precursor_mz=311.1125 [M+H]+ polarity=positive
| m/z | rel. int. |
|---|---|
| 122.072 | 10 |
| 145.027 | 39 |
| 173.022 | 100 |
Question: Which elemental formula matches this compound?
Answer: C14H13F3N4O
Question: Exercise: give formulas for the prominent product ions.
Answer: 173.022 C8H4F3O+; 145.027 C7H4F3+
Question: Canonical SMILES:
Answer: O=C(NCc1nncn1C1CC1)c1ccc(C(F)(F)F)cc1
Question: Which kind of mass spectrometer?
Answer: Bruker timsTOF Pro 2
Question: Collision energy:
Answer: 40 eV
Question: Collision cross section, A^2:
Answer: 172.6
